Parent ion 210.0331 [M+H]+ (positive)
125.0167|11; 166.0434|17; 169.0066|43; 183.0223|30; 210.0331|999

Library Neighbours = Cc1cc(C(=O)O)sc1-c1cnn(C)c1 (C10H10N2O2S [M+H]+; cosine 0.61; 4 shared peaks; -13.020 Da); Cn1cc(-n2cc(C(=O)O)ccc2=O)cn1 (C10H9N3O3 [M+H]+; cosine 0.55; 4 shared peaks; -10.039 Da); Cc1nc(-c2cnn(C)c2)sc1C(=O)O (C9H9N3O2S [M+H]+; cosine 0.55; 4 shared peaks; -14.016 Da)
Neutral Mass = 209.0259
Formula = C8H7N3O2S
Precursor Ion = C8H8N3O2S+
Smiles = Cn1cc(-c2ncc(C(=O)O)s2)cn1
Instrument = Orbitrap ID-X
Collision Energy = NCE 20%
